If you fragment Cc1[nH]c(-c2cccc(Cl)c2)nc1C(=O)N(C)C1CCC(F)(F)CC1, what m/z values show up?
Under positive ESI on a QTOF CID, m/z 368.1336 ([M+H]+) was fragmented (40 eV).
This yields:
strong (>30%): 219.033 [C11H8ClN2O+]
medium (5-30%): 237.043
weak (<5%): 164.027
